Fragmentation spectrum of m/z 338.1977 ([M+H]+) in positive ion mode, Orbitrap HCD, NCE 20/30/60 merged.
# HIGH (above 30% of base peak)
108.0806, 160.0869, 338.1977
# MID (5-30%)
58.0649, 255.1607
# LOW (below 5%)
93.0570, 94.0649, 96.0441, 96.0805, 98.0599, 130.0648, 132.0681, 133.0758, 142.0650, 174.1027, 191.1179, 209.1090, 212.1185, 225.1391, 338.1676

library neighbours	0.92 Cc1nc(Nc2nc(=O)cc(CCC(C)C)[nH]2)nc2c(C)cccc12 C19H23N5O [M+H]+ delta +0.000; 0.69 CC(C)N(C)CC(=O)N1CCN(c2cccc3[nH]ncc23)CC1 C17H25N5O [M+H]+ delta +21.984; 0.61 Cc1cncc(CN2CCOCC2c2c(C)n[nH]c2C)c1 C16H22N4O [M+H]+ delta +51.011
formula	C19H23N5O
fragments	255.1607 C15H19N4+; 191.1179 C11H15N2O+; 160.0869 C9H10N3+; 108.0806 C7H10N+; 58.0649 C3H8N+
smiles	Cc1cc(CN2CC3CN(c4nc5ccccc5n4C)CC3C2)no1
